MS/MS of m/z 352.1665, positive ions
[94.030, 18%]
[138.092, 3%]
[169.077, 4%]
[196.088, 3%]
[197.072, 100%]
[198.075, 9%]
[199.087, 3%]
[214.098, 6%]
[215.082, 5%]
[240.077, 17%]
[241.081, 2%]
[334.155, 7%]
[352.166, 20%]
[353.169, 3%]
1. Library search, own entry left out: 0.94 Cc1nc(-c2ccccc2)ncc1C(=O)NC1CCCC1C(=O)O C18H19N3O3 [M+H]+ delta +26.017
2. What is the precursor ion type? [M+H]+
3. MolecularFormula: C20H21N3O3
4. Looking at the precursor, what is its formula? C20H22N3O3+
5. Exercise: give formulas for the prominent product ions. 334.155 C20H20N3O2+, 240.077 C13H10N3O2+, 197.072 C12H9N2O+
6. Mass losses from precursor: H2O (water) to 334.155
7. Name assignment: rac-(1R,2S,3R,4S)-3-(4-methyl-2-phenylpyrimidine-5-amido)bicyclo[2.2.1]heptane-2-carboxylic acid
8. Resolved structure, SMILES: Cc1nc(-c2ccccc2)ncc1C(=O)NC1C2CCC(C2)C1C(=O)O
9. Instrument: Bruker timsTOF Pro 2
10. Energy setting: 40 eV
11. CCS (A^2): 190.2
